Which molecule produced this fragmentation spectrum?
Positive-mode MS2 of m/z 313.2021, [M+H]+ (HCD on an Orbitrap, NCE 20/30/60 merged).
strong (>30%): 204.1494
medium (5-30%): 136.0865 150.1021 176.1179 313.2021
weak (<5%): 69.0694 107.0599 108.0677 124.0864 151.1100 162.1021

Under [M+H]+, neutral M equals 313.2021 - 1.0073 = 312.1948 Da.
Only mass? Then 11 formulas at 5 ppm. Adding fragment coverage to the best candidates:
C18H24N4O -0.6 ppm, 100%
C8H22F2N10O +0.7 ppm, 12%
C10H26ClFN8 -1.5 ppm, 5%
C15H25FN4O2 -4.3 ppm, 100%
C11H21FN10 +4.3 ppm, 36%
Parsimony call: C18H24N4O (-0.6 ppm, RDBE 9) beats C15H25FN4O2, which covers the fragments equally but needs more heteroatom kinds.
Annotated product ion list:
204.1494 C12H18N3+, loss of C6H7NO
176.1179 C10H14N3+, loss of C8H11NO
162.1021 C9H12N3+, loss of C9H13NO
150.1021 C8H12N3+, loss of C10H13NO
136.0865 C7H10N3+, loss of C11H15NO
108.0677 C6H8N2+, loss of C12H17N2O
107.0599 C6H7N2+, loss of C12H18N2O
Substructure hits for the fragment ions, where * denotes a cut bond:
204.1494 *CC1CCN(c2cc(C)nc(C)n2)CC1
108.0677 *c1cc(C)nc(C)n1
107.0599 *c1cc(C)nc(C)n1
Record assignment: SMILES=Cc1cc(N2CCC(COc3ccncc3C)CC2)nc(C)n1; formula=C18H24N4O
